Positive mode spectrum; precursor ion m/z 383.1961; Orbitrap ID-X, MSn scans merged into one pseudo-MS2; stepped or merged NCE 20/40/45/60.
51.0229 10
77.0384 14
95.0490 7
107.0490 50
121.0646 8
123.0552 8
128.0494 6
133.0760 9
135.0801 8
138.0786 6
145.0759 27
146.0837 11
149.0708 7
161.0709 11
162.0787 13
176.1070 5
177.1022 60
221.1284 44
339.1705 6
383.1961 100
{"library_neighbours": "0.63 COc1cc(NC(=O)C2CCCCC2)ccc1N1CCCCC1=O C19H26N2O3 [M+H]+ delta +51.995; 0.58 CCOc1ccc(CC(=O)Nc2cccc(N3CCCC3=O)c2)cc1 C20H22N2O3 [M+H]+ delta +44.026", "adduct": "[M+H]+", "formula": "C22H26N2O4", "rdbe": "11", "smiles": "CCOc1ccc(CC(=O)Nc2ccc(N3CCCCC3=O)c(OC)c2)cc1"}
